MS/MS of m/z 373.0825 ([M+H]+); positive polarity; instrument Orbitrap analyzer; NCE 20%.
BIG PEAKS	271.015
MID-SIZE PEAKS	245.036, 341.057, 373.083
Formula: C16H15F3N2O3S
Fragments: 341.057 C15H12F3N2O2S+, 271.015 C11H6F3N2OS+
Smiles: CCC(C(=O)Nc1nc(-c2c(F)cc(F)cc2F)c(C)s1)C(=O)OC
